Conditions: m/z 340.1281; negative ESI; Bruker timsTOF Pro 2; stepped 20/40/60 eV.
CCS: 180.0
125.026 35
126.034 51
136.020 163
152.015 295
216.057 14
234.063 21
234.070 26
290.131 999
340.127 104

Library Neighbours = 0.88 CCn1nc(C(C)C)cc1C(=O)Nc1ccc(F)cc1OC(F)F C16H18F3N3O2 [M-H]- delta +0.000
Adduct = [M-H]-
Candidate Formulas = C16H18F3N3O2 (+0.8 ppm), C13H25ClFN3O2S (+4.0 ppm), C19H17F2N3O (+4.1 ppm), C9H15F4N9O (+5.3 ppm), C14H17F6N3 (+7.9 ppm); 57 CHNOPSFCl formulas within 10 ppm
Formula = C16H18F3N3O2
Fragments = 290.131 C15H17FN3O2-; 152.015 C7H3FNO2-; 136.020 C7H3FNO-
Smiles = CCC(C)n1nc(C(=O)Nc2ccc(F)cc2OC(F)F)cc1C
